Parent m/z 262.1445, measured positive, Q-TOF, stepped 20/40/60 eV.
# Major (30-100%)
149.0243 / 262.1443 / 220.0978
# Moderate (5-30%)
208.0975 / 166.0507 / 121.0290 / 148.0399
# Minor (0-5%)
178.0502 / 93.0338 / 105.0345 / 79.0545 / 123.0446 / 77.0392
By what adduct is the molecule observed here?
[M+H]+
Which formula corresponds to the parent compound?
C15H19NO3
What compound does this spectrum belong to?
3-[cyclobutyl(propan-2-yl)carbamoyl]benzoic acid
Q: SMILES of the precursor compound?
CC(C)N(C(=O)c1cccc(C(=O)O)c1)C1CCC1
